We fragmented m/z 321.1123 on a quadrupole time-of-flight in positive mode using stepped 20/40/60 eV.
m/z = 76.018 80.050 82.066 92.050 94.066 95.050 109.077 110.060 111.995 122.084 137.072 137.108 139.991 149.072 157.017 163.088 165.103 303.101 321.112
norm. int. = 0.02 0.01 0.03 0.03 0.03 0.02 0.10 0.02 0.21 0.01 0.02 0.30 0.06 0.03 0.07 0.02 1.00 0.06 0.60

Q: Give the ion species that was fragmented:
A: [M+H]+
Q: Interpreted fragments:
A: 303.101 C15H16ClN4O+; 157.017 C6H6ClN2O+; 139.991 C6H3ClNO+; 137.108 C8H13N2+; 111.995 C5H3ClN+; 109.077 C6H9N2+
Q: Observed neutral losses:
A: H2O (water) to 303.101
Q: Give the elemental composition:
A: C15H17ClN4O2
Q: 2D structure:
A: CCc1n[nH]c(=O)c(CNC(=O)c2ncccc2Cl)c1CC
